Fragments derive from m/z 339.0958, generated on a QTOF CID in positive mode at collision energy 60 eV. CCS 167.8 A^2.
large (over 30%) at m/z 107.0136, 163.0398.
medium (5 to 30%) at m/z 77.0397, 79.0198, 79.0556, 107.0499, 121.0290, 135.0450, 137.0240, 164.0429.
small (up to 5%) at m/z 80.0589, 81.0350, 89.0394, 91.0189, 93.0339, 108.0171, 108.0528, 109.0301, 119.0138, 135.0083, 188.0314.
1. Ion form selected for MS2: [M+H]+
2. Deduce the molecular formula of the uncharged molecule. C16H13F3N2O3
3. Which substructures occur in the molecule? amide, benzene ring, pyridine, trifluoromethyl
4. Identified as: N-(pyridin-2-yl)-N-(2,2,2-trifluoroethyl)-2,3-dihydro-1,4-benzodioxine-5-carboxamide
5. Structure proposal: O=C(c1cccc2c1OCCO2)N(CC(F)(F)F)c1ccccn1
